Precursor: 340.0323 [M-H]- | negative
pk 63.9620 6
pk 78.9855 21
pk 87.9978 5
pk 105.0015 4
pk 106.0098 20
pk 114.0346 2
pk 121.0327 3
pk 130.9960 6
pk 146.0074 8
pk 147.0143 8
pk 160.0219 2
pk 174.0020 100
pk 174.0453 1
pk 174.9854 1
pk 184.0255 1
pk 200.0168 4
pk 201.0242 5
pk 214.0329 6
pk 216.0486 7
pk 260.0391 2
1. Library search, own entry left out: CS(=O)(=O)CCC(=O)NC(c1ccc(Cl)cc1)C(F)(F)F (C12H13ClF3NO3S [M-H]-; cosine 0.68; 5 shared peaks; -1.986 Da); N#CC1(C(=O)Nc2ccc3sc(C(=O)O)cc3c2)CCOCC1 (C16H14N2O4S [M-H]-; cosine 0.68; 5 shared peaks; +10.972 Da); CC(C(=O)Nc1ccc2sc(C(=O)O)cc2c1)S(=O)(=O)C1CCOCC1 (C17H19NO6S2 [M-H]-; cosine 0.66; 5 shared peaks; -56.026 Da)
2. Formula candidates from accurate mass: C14H15NO5S2 (+1.2 ppm), C14H13ClFN3O2S (-1.5 ppm), C6H15Cl2F2N7OS (-2.4 ppm), C14H16ClN3OS2 (-8.1 ppm), C10H13ClFN3O7 (-8.9 ppm); 105 CHNOPSFCl formulas within 10 ppm
3. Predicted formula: C14H15NO5S2
4. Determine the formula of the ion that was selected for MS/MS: C14H14NO5S2-
5. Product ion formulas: 174.0020 C9H4NOS-, 106.0098 C3H6O2S-, 78.9855 CH3O2S-
6. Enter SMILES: CC(C)(C(=O)Nc1ccc2sc(C(=O)O)cc2c1)S(C)(=O)=O
7. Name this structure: 5-(2-methanesulfonyl-2-methylpropanamido)-1-benzothiophene-2-carboxylic acid
8. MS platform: Bruker timsTOF Pro 2
9. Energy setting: 60 eV
10. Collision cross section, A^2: 179.3
